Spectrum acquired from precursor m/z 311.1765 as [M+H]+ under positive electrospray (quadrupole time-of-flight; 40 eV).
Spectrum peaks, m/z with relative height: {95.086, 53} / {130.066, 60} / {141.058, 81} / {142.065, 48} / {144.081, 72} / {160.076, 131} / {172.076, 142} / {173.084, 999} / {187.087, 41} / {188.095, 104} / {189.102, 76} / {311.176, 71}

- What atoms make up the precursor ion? C19H23N2O2+
- Fragment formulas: 188.095 C11H12N2O+; 173.084 C11H11NO+; 172.076 C11H10NO+; 160.076 C10H10NO+; 141.058 C10H7N+
- State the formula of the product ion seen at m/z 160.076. C10H10NO+
- Which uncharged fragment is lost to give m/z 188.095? C8H11O
- Formula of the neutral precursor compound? C19H22N2O2
- Groups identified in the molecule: amide; methoxy; benzene ring; pyridine
- Deduced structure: COc1cc(CNC(=O)C2CC23CCCC3)c2ccccc2n1
- Structure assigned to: N-[(2-methoxyquinolin-4-yl)methyl]spiro[2.4]heptane-1-carboxamide
